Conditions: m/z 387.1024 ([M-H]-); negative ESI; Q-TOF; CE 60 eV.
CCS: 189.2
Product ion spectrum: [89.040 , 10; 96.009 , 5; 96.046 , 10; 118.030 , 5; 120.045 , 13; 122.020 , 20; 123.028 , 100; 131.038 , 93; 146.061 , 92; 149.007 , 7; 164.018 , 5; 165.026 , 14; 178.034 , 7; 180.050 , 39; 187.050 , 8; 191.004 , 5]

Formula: C19H20N2O5S
Smiles: COc1ccc(CNC(=O)C2CC(=O)N(C)C2c2cccs2)cc1C(=O)O
